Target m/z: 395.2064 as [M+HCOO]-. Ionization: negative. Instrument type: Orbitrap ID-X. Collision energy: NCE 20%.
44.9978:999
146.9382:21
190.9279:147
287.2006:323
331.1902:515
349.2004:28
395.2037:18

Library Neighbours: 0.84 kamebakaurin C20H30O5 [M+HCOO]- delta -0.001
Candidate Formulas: C13H27FN6O4 (+1.2 ppm), C18H32F2O2S (-2.6 ppm), C20H30O5 (-3.2 ppm), C18H29F3O3 (+3.8 ppm); 11 CHNOPSFCl formulas within 5 ppm
Formula: C20H30O5
Fragments: 331.1902 C20H27O4-; 287.2006 C19H27O2-; 44.9978 CHO2-
Class: Gamma butyrolactones
Np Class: Terpenoids > Diterpenoids > Labdane diterpenoids
Smiles: C=C1CCC2C(C)(CO)C(O)CCC2(C)C1CC=C1C(=O)OCC1O
Name: Andrographolide
